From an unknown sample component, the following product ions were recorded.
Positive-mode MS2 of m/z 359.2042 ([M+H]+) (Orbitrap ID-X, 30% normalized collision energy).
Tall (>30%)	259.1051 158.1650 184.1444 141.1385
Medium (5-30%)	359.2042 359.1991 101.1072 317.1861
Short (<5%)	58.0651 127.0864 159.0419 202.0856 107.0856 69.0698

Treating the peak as [M+H]+ leaves a neutral of 359.2042 - 1.0073 = 358.1969 Da.
22 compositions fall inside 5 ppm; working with C17H25F3N4O (-3.1 ppm; RDBE 6).
MS2 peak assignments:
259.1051 C12H14F3N2O+, loss of C5H12N2
184.1444 C9H18N3O+, loss of C8H8F3N
158.1650 C8H20N3+, loss of C9H6F3NO
141.1385 C8H17N2+, loss of C9H9F3N2O
127.0864 C6H11N2O+, loss of C11H15F3N2
101.1072 C5H13N2+, loss of C12H13F3N2O
58.0651 C3H8N+, loss of C14H18F3N3O
These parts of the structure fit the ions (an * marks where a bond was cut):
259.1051 *CC(C)NC(=O)NCc1cccc(C(F)(F)F)c1
184.1444 *C(=O)NC(C)CN1CCN(C)CC1
158.1650 *NC(C)CN1CCN(C)CC1
141.1385 *C(C)CN1CCN(C)CC1
Spectrum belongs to 3-[1-(4-methylpiperazin-1-yl)propan-2-yl]-1-{[3-(trifluoromethyl)phenyl]methyl}urea (C17H25F3N4O); structure given as CC(CN1CCN(C)CC1)NC(=O)NCc1cccc(C(F)(F)F)c1.
Stereochemistry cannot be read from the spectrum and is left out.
